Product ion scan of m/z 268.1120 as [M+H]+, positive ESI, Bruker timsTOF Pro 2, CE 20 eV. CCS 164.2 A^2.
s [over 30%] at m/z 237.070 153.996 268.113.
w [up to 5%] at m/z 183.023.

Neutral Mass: 267.1041
Formula: C12H17N3O2S
Groups: amide; secondary amine; piperidine; thiophene
Smiles: CNC1CCCN(C(=O)c2ccc(C(N)=O)s2)C1
